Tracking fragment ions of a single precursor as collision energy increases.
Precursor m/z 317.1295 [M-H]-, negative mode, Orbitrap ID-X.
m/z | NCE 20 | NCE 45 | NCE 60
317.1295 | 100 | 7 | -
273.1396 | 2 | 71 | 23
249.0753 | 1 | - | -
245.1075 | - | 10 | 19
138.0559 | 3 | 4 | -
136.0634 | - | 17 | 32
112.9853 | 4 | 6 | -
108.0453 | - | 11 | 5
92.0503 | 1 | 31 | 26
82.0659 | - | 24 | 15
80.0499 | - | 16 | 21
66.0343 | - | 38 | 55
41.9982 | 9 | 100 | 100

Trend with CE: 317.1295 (C20H17N2O2-) dominant early, 41.9982 (CNO-) dominant late.
fragments: 273.1396 C19H17N2-, 245.1075 C17H13N2-, 136.0634 C7H8N2O-, 108.0453 C6H6NO-, 92.0503 C6H6N-, 82.0659 C5H8N-, 80.0499 C5H6N-, 66.0343 C4H4N-
formula: C20H18N2O2
smiles: c1(-c2ccc(C(=O)Nc3onc4c3CCCC4)cc2)ccccc1
